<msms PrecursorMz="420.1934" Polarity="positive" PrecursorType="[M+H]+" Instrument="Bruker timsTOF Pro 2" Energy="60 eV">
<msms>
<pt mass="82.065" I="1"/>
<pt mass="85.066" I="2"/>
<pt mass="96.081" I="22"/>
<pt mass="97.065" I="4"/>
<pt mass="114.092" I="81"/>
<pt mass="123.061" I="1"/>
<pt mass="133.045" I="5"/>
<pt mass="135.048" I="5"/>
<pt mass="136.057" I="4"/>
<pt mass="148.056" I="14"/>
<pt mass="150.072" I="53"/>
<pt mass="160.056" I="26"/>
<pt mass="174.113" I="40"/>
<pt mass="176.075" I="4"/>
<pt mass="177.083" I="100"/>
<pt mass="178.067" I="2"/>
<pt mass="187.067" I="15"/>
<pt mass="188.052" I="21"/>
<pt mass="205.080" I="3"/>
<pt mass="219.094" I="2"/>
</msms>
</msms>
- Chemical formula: C21H26FN3O5
- Predicted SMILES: COC(=O)C(O)C1CCN(C(=O)C(Cc2c[nH]c3cc(F)ccc23)NC(C)=O)CC1
- Best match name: methyl 2-{1-[2-acetamido-3-(6-fluoro-1H-indol-3-yl)propanoyl]piperidin-4-yl}-2-hydroxyacetate
